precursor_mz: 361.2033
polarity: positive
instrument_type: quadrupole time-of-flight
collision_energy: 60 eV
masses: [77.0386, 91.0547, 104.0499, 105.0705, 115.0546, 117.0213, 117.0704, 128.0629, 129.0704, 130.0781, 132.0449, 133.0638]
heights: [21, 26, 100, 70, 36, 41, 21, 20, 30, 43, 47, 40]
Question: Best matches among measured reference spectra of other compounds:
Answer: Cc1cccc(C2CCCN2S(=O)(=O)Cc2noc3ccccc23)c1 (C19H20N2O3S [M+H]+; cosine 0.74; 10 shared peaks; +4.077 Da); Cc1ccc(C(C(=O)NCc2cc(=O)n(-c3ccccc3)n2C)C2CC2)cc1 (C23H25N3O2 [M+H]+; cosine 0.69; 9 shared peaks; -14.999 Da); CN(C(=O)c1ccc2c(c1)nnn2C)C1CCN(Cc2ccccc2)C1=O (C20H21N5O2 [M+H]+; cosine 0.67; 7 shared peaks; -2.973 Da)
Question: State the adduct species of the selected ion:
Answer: [M+H]+
Question: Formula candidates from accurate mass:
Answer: C11H27ClF2N8O (-1.2 ppm), C22H24N4O (+2.8 ppm), C14H28N6O3S (+4.6 ppm), C19H34ClO2P (-6.9 ppm), C14H31ClF2N4S (+9.5 ppm); 48 CHNOPSFCl formulas within 10 ppm
Question: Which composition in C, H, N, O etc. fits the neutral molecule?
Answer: C22H24N4O
Question: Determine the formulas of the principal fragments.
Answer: 130.0781 C10H10+, 105.0705 C8H9+, 104.0499 C7H6N+
Question: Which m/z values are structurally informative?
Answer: 91.0547 = benzyl/tropylium, 77.0386 = phenyl
Question: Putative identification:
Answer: N-cyclopropyl-1-methyl-N-[3-(2-methylphenyl)cyclobutyl]-1H-1,2,3-benzotriazole-5-carboxamide
Question: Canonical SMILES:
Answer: Cc1ccccc1C1CC(N(C(=O)c2ccc3c(c2)nnn3C)C2CC2)C1
